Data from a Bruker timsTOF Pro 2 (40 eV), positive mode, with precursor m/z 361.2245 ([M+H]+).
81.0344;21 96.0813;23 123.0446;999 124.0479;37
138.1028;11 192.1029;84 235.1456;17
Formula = C19H28N4O3
Precursor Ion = C19H29N4O3+
Fragments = 192.1029 C11H14NO2+, 123.0446 C7H7O2+
Smiles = CCCCc1nc(CN2CCC(NC(=O)c3cc(C)oc3C)CC2)no1
